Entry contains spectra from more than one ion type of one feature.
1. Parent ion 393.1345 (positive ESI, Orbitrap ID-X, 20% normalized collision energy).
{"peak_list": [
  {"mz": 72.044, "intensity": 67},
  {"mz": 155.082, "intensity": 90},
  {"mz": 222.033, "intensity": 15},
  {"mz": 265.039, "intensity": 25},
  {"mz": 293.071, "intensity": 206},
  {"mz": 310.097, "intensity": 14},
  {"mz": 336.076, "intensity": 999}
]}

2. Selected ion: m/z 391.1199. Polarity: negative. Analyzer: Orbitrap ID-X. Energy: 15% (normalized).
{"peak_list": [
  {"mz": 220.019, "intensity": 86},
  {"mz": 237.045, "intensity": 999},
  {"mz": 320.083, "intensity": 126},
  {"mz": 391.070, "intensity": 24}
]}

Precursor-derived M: 392.1272 from 393.1345 as [M+H]+, 392.1272 from 391.1199 as [M-H]-.
Q: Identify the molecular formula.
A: C16H20N6O4S
Q: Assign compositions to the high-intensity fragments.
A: from the [M+H]+ precursor, 336.076 C13H14N5O4S+, 293.071 C12H13N4O3S+, 155.082 C7H11N2O2+, 72.044 C3H6NO+
Q: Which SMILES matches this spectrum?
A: CC(Sc1nnc(-c2ccco2)n1CCC(N)=O)C(=O)NC(=O)NC1CC1
